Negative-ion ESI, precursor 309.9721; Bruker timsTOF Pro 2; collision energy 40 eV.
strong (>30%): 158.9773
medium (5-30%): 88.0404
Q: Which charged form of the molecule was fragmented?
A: [M-H]-
Q: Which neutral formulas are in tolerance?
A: C13H4ClF2NO4 (-1.0 ppm), C8H5Cl2F2N5O2 (+1.7 ppm), C10H11Cl2NO4S (+2.5 ppm); 65 CHNOPSFCl formulas within 10 ppm
Q: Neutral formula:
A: C10H11Cl2NO4S
Q: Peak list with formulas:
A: 158.9773 C7H5Cl2-, 88.0404 C3H6NO2-
Q: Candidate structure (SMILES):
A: CN(CC(=O)O)S(=O)(=O)Cc1c(Cl)cccc1Cl
